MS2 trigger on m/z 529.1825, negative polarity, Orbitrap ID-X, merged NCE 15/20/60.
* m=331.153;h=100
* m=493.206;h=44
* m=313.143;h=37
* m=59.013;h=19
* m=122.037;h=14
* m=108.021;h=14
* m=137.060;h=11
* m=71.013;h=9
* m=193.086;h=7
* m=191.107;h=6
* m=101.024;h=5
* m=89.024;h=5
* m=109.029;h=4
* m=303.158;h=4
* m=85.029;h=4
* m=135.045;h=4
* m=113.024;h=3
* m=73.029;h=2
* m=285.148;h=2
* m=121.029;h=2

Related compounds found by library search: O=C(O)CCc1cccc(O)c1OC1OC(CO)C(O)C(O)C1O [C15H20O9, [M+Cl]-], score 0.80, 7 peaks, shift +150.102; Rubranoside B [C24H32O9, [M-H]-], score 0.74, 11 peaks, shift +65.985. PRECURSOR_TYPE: [M+Cl]-. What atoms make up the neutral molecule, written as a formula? C25H34O10. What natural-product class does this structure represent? Shikimates and Phenylpropanoids > Diarylheptanoids > Linear diarylheptanoids. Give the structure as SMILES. OCC1OC(OC(CCCCc2ccc(O)c(O)c2)CCc2ccc(O)c(O)c2)C(O)C(O)C1O. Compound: Rubranoside A. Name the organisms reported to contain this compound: Alnus hirsuta, Alnus firma and 2 more.
